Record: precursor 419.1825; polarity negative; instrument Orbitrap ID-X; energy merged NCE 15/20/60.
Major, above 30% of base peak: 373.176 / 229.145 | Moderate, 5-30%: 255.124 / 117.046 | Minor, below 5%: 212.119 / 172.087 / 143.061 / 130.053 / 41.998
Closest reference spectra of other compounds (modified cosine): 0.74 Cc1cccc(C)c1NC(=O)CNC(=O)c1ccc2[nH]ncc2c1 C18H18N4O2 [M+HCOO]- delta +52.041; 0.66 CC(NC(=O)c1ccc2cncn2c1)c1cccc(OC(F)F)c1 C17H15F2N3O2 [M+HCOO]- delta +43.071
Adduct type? [M+HCOO]-
What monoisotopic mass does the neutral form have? 374.1855
Formula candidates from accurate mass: C15H29F3N2O3S (-2.1 ppm), C14H32Cl2N4O3 (-2.3 ppm), C21H22N6O (-3.2 ppm), C10H27FN8O4S (-4.6 ppm); 37 CHNOPSFCl formulas within 5 ppm
Assigned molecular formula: C21H22N6O
In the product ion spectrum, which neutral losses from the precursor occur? CH2O2 (formic acid from the adduct) to 373.176
What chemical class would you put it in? N-phenylureas
Structure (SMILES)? c1(C#N)ccc(NC(=O)NC2CCN(C)C(c3nc4ccccc4[nH]3)C2)cc1
Q: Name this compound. Glasdegib
